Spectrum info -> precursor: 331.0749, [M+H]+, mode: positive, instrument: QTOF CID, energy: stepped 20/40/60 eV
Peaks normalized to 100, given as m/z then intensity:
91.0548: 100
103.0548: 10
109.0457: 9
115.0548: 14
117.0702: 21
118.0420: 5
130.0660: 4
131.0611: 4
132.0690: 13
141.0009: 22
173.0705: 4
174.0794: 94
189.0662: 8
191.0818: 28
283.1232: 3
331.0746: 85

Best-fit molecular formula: C16H14N2O4S. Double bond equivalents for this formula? 11. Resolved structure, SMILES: O=S(=O)(Cc1nnc(Cc2ccccc2)o1)c1ccc(O)cc1.
